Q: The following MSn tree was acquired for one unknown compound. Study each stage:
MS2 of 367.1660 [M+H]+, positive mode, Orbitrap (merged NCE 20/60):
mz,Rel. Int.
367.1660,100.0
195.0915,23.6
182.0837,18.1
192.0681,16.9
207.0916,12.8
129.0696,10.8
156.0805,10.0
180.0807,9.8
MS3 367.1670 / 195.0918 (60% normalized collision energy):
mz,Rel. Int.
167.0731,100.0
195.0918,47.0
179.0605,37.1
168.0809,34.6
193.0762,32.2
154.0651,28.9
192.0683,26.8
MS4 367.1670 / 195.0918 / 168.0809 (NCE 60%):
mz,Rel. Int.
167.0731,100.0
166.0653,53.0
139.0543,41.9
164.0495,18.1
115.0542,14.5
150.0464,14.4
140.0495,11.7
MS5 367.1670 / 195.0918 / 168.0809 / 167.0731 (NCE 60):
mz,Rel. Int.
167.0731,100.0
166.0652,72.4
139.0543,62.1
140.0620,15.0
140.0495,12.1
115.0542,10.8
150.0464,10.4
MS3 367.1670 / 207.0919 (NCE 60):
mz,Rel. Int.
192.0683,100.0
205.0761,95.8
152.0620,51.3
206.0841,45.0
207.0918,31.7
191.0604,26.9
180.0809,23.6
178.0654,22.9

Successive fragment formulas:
C22H19N6+, minus C8H8N4 gives C14H11N2+
Formula	C22H18N6
Class	Benzene and substituted derivatives / Benzonitriles
Smiles	Cc1cc(C=CC#N)cc(C)c1Nc1ccnc(Nc2ccc(C#N)cc2)n1
Name	Rilpivirine
